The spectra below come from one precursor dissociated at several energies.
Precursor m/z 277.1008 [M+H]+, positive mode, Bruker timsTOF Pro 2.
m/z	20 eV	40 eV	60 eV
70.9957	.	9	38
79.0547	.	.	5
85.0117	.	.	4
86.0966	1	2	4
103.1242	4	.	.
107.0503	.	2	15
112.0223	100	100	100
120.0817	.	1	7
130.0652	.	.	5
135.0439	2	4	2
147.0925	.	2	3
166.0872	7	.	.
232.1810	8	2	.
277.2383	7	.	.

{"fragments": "112.0223 C5H6NS+, 107.0503 C7H7O+", "formula": "C14H16N2O2S", "name": "4-({methyl[(2-methyl-1,3-thiazol-5-yl)methyl]amino}methyl)benzoic acid", "smiles": "c1(CN(C)Cc2ccc(C(=O)O)cc2)cnc(C)s1"}
